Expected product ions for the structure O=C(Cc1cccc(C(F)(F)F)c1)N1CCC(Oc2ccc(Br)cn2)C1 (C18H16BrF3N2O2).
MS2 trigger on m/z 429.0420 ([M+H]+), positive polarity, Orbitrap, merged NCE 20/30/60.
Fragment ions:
big peaks [>30%]: 70.0648,256.0945
mid-size peaks [5-30%]: 68.0492,159.0414,173.9548,429.0417
